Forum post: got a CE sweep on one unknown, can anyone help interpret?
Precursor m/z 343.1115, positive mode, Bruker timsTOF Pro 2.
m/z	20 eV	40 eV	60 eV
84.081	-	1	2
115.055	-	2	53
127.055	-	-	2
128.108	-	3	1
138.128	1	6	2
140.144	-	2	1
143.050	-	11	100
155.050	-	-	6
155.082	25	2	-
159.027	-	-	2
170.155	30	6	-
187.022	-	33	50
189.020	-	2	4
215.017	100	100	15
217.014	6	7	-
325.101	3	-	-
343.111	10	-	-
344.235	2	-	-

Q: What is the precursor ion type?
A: [M+H]+
Q: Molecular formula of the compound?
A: C18H18N2O3S
Q: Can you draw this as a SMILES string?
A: O=C(NC1CCCCNC1=O)c1cc2c(s1)-c1ccccc1OC2
